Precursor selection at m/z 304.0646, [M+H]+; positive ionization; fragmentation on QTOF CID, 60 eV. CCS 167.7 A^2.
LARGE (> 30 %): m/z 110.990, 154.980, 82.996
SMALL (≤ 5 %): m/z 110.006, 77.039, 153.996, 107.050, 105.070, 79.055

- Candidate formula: C15H13NO4S
- Functional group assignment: carboxylic acid; amide; benzene ring; thiophene
- Deduced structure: O=C(O)c1ccc(C(=O)N2CCOc3ccccc3C2)s1
